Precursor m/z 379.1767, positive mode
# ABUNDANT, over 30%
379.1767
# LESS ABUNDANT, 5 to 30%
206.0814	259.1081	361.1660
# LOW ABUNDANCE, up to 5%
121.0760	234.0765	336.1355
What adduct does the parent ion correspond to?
[M+H]+
Formula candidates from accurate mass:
C21H22N4O3 (+0.6 ppm), C18H31FO3S2 (-1.2 ppm), C17H26F3N2O2P (+2.7 ppm), C16H22F4N4O2 (+4.1 ppm); 45 CHNOPSFCl formulas within 5 ppm
Elemental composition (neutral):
C21H22N4O3
Q: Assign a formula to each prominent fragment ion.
361.1660 C21H21N4O2+; 259.1081 C14H15N2O3+; 121.0760 C7H9N2+
Deduced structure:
COc1ccc2nc(C(=O)N3CCN(c4ccccn4)CC3)cc(OC)c2c1
Which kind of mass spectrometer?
Orbitrap ID-X
Energy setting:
NCE 20
